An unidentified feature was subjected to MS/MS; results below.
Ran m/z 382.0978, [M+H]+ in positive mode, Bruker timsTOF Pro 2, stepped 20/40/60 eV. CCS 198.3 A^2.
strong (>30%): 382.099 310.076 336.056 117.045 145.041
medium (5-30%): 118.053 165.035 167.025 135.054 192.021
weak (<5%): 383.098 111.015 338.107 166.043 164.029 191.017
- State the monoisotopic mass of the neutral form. 381.0896
- Formula, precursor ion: C18H16N5O3S+
- Fragmentation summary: 336.056 C16H10N5O2S+, 310.076 C15H12N5OS+, 117.045 C7H5N2+
- Give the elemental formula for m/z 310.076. C15H12N5OS+
- What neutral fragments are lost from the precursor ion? C2H6O (ethanol) to 336.056
- What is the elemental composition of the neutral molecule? C18H15N5O3S
- What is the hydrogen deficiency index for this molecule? 14
- Please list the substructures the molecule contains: amide; carbamate; benzene ring; pyridine; thiazole
- In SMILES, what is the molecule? CCOC(=O)Nc1nc2ccc(NC(=O)c3ccnc4[nH]ccc34)cc2s1
